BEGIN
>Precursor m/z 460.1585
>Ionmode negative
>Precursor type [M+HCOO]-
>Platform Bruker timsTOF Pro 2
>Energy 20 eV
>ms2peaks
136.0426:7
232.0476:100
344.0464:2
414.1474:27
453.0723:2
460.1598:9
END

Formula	C18H29N3O4S2
Fragments	232.0476 C9H14NO2S2-; 136.0426 C4H10NO2S-
Smiles	CCN(CC)S(=O)(=O)c1ccc(CCNC(=O)N2CCC3(CCO3)CC2)s1
